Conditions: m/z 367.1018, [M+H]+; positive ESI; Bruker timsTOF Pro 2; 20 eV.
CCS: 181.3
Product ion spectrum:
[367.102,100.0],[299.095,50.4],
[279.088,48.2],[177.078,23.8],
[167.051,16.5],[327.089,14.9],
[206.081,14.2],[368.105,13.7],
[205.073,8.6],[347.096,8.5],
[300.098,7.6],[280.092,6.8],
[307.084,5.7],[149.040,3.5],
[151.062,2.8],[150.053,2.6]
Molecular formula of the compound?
C16H13F3N4O3
Key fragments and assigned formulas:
347.096 C16H13F2N4O3+, 327.089 C16H12FN4O3+, 307.084 C16H11N4O3+, 149.040 C9H6FO+
Structural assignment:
[nH]1c(NC(=O)C(C)Oc2ccccc2C(F)(F)F)nnc1-c1ccoc1
